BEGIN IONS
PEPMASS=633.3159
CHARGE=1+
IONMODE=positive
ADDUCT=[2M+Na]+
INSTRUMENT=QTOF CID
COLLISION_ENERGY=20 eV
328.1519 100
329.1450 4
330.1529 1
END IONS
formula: C17H23NO4
precursor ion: C34H46N2NaO8+
fragments: 328.1519 C17H23NNaO4+
